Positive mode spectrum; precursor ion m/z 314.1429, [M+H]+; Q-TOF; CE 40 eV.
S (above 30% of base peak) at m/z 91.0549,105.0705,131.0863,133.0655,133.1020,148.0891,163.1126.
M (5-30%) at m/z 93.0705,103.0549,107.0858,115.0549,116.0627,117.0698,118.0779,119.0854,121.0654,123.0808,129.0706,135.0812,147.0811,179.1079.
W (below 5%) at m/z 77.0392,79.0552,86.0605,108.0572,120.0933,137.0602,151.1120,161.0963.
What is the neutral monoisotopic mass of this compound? 313.1348. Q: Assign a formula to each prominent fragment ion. 163.1126 C11H15O+; 148.0891 C10H12O+; 133.1020 C10H13+; 131.0863 C10H11+; 105.0705 C8H9+. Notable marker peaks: 91.0549 = benzyl/tropylium. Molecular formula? C15H23NO4S. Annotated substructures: methoxy; sulfonamide; benzene ring; morpholine. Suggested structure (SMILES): COc1cc(C)c(S(=O)(=O)N2CCOCC2)cc1C(C)C. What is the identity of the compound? 4-[4-methoxy-2-methyl-5-(propan-2-yl)benzenesulfonyl]morpholine.
